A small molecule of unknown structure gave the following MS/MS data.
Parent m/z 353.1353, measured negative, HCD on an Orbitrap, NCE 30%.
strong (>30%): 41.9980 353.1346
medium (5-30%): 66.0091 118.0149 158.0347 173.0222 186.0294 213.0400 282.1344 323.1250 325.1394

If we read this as [M-H]-, the neutral should be 353.1353 + 1.0073 = 354.1426 Da.
38 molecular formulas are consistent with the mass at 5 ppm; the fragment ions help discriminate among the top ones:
C11H19N10O2P -1.2 ppm, 97%
C12H19ClN10O -1.7 ppm, 92%
C14H22ClF3N4O -2.4 ppm, 85%
C15H17F3N6O +2.8 ppm, 91%
C17H18N6O3 -4.1 ppm, 100%
Fragment-based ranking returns C17H18N6O3; error = -4.1 ppm, RDBE = 12.
Peak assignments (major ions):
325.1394 C16H17N6O2-, loss of carbon monoxide (CO)
323.1250 C16H15N6O2-, loss of formaldehyde (CH2O)
118.0149 C4N5-, loss of C13H17NO3
Our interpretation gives N-(1,3-benzodioxol-5-yl)-6-(3-methylpiperidin-1-yl)[1,2,5]oxadiazolo[3,4-b]pyrazin-5-amine (C17H18N6O3): c12cc(Nc3nc4nonc4nc3N3CCCC(C)C3)ccc1OCO2
